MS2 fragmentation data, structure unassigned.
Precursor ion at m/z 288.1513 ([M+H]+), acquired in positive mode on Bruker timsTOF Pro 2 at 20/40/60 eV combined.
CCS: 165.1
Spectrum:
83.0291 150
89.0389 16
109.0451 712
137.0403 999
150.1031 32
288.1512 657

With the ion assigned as [M+H]+, the free molecule has mass 288.1513 - 1.0073 = 287.1440.
17 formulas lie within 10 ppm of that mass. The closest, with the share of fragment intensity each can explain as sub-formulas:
C13H19F2N3O2 -1.8 ppm, 100%
C16H18FN3O +2.2 ppm, 100%
C9H15F2N9 +7.6 ppm, 100%
Both C16H18FN3O and C9H15F2N9 account for the product ions equally. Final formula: C16H18FN3O (+2.2 ppm, RDBE 9).
Taking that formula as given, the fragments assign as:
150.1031 C8H12N3+, loss of C8H7FO
137.0403 C8H6FO+, loss of C8H13N3
109.0451 C7H6F+, loss of C9H13N3O; fluorobenzyl
Substructures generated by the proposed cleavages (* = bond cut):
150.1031 *N1CCCC(c2ccn[nH]2)C1
137.0403 *C(=O)c1ccc(C)c(F)c1
109.0451 *c1ccc(C)c(F)c1
All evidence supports C16H18FN3O with the connectivity Cc1ccc(C(=O)N2CCCC(c3ccn[nH]3)C2)cc1F.
